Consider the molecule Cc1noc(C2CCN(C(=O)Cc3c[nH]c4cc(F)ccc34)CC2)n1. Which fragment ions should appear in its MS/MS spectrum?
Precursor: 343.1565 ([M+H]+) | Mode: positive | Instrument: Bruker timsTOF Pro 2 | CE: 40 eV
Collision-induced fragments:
{'84.082': 0.07 | '112.076': 0.08 | '148.056': 1.00 | '168.114': 0.24 | '176.051': 0.04}
